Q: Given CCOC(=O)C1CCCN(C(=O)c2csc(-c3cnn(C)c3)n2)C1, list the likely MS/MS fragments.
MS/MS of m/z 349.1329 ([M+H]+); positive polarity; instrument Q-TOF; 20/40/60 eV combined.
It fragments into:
120.0564 37
137.0175 2 C6H5N2S+
164.0285 17 C7H6N3S+
192.0234 100 C8H6N3OS+
210.0336 4
303.0914 16 C14H15N4O2S+
349.1336 62 C16H21N4O3S+
Ion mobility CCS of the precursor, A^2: 180.5
